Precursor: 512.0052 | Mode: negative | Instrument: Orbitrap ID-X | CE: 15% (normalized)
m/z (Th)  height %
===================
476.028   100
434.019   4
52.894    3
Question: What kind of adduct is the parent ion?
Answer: [M+Cl]-
Question: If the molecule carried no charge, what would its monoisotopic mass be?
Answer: 477.0358
Question: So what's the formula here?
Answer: C20H20BrN3O4S
Question: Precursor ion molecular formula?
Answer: C20H20BrClN3O4S-
Question: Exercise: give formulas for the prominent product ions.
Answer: 476.028 C20H19BrN3O4S-, 434.019 C18H17BrN3O3S-
Question: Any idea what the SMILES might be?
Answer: CC(=O)Nc1onc(C)c1-c1ccc(C)c(S(=O)(=O)NCc2ccc(Br)cc2)c1
Question: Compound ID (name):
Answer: N-[4-(3-{[(4-BROMOPHENYL)METHYL]SULFAMOYL}-4-METHYLPHENYL)-3-METHYL-1,2-OXAZOL-5-YL]ACETAMIDE
